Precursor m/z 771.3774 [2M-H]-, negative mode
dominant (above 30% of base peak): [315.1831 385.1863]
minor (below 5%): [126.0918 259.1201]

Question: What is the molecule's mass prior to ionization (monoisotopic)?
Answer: 386.1930
Question: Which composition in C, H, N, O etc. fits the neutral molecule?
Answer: C18H25F3N4O2
Question: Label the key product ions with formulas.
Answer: 315.1831 C17H23N4O2-, 126.0918 C7H12NO-
Question: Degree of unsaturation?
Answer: 7
Question: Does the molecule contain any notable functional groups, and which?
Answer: alcohol, nitrile, urea, piperidine, trifluoromethyl
Question: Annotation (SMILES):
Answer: CC(C)(C)n1cc(C#N)cc1NC(=O)N1CCC(C(C)(O)C(F)(F)F)CC1
Question: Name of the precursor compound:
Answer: N-(1-tert-butyl-4-cyano-1H-pyrrol-2-yl)-4-(1,1,1-trifluoro-2-hydroxypropan-2-yl)piperidine-1-carboxamide
Question: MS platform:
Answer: Bruker timsTOF Pro 2
Question: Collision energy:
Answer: stepped 20/40/60 eV
Question: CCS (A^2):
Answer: 268.8
